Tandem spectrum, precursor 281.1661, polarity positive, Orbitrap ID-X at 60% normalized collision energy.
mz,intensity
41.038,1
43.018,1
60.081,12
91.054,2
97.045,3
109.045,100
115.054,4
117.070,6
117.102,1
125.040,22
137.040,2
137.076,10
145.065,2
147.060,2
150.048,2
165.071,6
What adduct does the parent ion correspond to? [M+H]+
PRECURSOR_FORMULA: C15H22FN2O2+
Determine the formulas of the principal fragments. 165.071 C10H10FO+; 137.076 C9H10F+; 125.040 C7H6FO+; 117.070 C9H9+; 115.054 C9H7+; 109.045 C7H6F+; 60.081 C3H10N+
Give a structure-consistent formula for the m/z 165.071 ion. C10H10FO+
Precursor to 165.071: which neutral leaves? C5H12N2O
Based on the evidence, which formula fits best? C15H21FN2O2
Number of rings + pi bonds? 6
Which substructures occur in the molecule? amide, secondary amine, benzene ring, aryl fluoride
Propose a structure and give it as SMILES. CC(C)NC(=O)CNC1CCCOc2ccc(F)cc21
